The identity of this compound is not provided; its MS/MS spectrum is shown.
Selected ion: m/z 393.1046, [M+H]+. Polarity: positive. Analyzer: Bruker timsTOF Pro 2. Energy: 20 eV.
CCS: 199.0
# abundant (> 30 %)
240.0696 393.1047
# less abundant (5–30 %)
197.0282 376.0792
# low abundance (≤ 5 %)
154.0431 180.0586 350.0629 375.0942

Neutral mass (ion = [M+H]+): 393.1046 - 1.0073 = 392.0973 Da.
How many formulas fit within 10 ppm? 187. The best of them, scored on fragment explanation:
C22H14F2N2O3 +0.2 ppm, 100%
C12H21ClN8OS2 +1.3 ppm, 100%
C19H21ClN2O3S +3.0 ppm, 100%
Fragment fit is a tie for C19H21ClN2O3S and C22H14F2N2O3. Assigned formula C19H21ClN2O3S (+3.0 ppm, RDBE 10).
Which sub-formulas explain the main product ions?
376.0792 C19H19ClNO3S+, loss of ammonia (H3N)
375.0942 C19H20ClN2O2S+, loss of water (H2O)
350.0629 C17H17ClNO3S+, loss of C2H5N
240.0696 C11H14NO3S+, loss of C8H8ClN
197.0282 C9H9O3S+, loss of C10H13ClN2
180.0586 C10H11ClN+, loss of C9H11NO3S
In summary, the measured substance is Cc1ccc(S(C)(=O)=O)cc1C(=O)N1CCNCC1c1cccc(Cl)c1, of composition C19H21ClN2O3S.
